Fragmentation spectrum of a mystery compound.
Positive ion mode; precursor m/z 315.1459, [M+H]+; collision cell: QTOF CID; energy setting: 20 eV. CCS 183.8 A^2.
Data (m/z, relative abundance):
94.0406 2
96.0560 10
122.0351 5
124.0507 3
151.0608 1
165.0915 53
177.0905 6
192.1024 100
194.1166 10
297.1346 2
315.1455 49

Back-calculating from [M+H]+, 315.1459 - 1.0073 yields a neutral mass of 314.1386 Da.
Q: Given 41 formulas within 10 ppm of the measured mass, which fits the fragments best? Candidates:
C9H18N10OS +0.2 ppm, 100%
C13H19FN4O4 -1.3 ppm, 100%
C16H18N4O3 +2.3 ppm, 100%
C14H23N2O4P -2.9 ppm, 100%
C15H23ClN2O3 -3.5 ppm, 100%
Result: C16H18N4O3 (+2.3 ppm, RDBE 10). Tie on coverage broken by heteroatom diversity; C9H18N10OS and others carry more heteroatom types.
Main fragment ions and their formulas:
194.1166 C11H16NO2+, loss of C5H3N3O
192.1024 C11H14NO2+, loss of C5H5N3O
177.0905 C11H13O2+, loss of C5H6N4O
165.0915 C10H13O2+, loss of C6H6N4O
122.0351 C5H4N3O+, loss of C11H15NO2
96.0560 C4H6N3+, loss of C12H13NO3
Observed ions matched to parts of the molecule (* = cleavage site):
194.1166 *N1CCc2cc(OC)c(OC)cc2C1
192.1024 *N1CCc2cc(OC)c(OC)cc2C1
177.0905 *CCc1cc(OC)c(OC)cc1C*
122.0351 *C(=O)c1nccnc1N
Final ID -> COc1cc2c(cc1OC)CN(C(=O)c1nccnc1N)CC2 | C16H18N4O3
